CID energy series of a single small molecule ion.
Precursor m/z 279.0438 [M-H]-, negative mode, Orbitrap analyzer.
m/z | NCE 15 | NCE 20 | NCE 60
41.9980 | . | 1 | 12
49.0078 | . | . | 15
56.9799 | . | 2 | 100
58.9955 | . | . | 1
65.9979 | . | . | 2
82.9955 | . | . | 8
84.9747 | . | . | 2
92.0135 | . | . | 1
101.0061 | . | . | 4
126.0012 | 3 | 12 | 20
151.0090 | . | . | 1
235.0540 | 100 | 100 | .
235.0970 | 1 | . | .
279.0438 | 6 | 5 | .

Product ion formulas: 235.0540 C11H11N2O2S-, 41.9980 CNO-. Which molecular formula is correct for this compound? C12H12N2O4S. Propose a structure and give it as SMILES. o1nc(C)c(CNC(=O)c2ccc(C(=O)O)s2)c1C.
